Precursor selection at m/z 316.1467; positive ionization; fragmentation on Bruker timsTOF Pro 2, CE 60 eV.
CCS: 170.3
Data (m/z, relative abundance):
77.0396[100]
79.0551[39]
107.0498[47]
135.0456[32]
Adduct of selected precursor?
[M+H]+
Deduce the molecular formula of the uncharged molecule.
C17H18FN3O2
Write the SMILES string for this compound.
Cc1ccc(C(=O)N2CCN(c3ccc(F)cn3)CC2)cc1O
Library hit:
5-[4-(5-fluoropyridin-2-yl)piperazine-1-carbonyl]-2-methylphenol
